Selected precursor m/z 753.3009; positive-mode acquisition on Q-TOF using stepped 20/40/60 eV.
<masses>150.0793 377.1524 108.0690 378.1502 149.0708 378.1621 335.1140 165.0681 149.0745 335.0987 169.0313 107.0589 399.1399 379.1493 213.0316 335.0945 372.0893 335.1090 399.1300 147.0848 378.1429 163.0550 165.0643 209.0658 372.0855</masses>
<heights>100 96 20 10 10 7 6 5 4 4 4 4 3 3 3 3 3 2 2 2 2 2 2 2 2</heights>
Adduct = [2M+H]+
Formula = C19H24N2O4S
Smiles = CCCOc1cc(C)c(C)cc1S(=O)(=O)Nc1ccc(NC(C)=O)cc1
Name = N-[4-(4,5-dimethyl-2-propoxybenzenesulfonamido)phenyl]acetamide
